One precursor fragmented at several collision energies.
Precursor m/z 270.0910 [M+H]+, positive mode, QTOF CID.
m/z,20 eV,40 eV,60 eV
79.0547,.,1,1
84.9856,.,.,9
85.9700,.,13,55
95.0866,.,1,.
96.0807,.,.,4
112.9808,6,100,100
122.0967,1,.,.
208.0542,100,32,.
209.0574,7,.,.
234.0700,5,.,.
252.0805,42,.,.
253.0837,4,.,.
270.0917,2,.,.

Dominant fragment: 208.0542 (C9H10N3OS+) at low energy, 112.9808 (C3HN2OS+) at high energy.
What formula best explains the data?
C11H15N3O3S
Putative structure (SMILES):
O=C(O)CCC1CCCN(C(=O)c2cnsn2)C1
